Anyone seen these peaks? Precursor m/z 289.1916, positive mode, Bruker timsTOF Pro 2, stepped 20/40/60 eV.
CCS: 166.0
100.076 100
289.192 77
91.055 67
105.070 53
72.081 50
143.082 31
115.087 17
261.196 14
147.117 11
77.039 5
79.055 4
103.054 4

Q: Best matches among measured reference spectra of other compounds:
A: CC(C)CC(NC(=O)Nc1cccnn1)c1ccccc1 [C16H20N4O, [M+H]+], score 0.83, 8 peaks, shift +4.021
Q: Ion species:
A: [M+H-NH3]+
Q: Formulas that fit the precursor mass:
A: C10H27N9S (-0.5 ppm), C17H27N3O2 (+1.8 ppm), C15H32NO3P (-3.6 ppm), C10H24FN9O (+6.8 ppm), C14H31N3O2S (-9.3 ppm); 9 CHNOPSFCl formulas within 10 ppm
Q: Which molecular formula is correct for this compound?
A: C17H27N3O2
Q: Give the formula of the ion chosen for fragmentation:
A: C17H25N2O2+
Q: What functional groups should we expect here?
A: amide; urea; benzene ring
Q: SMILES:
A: CC(NC(=O)NCC(C)(C)C(N)=O)C(C)(C)c1ccccc1
Q: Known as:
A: 2,2-dimethyl-3-{[(3-methyl-3-phenylbutan-2-yl)carbamoyl]amino}propanamide
